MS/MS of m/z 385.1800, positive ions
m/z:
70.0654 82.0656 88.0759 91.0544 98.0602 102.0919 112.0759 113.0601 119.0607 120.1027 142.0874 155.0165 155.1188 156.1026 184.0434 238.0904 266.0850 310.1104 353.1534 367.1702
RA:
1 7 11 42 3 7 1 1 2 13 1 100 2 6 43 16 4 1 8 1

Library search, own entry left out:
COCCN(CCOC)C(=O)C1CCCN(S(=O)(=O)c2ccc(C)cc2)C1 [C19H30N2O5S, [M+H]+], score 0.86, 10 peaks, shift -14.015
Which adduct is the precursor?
[M+H]+
What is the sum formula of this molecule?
C18H28N2O5S
Functional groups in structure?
amide; alcohol; methoxy; sulfonamide; benzene ring; piperidine
Translate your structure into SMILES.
COCCN(CCO)C(=O)C1CCN(S(=O)(=O)c2ccc(C)cc2)CC1
MS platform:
Bruker timsTOF Pro 2
Collision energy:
40 eV
Collision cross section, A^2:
188.9
